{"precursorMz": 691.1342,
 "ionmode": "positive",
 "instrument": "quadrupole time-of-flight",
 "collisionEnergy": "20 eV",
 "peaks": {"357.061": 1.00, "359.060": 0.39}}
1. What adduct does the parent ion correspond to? [2M+Na]+
2. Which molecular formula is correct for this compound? C16H15ClN2O4
3. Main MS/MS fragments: 357.061 C16H15ClN2NaO4+
